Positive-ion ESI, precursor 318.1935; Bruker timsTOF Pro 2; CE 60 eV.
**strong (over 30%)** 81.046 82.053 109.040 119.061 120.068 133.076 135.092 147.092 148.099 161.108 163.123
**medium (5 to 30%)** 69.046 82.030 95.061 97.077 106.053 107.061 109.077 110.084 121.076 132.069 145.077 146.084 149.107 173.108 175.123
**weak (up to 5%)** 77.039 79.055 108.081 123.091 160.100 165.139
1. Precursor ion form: [M+H]+
2. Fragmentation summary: 163.123 C10H15N2+; 135.092 C8H11N2+; 109.040 C5H5N2O+
3. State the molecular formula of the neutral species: C16H23N5O2
4. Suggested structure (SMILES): CCn1ccnc1C(NC(=O)c1cn[nH]c1C)C1CCOCC1
5. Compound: N-[(1-ethyl-1H-imidazol-2-yl)(oxan-4-yl)methyl]-5-methyl-1H-pyrazole-4-carboxamide
